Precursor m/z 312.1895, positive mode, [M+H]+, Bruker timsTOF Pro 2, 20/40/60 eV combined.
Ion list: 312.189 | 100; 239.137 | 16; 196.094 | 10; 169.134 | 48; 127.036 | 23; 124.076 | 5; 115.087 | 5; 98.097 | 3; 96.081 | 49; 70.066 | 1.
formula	C16H23F2N3O
smiles	CN(C)C(=O)CN1CCC(NCc2ccc(F)cc2F)CC1
name	2-(4-{[(2,4-difluorophenyl)methyl]amino}piperidin-1-yl)-N,N-dimethylacetamide
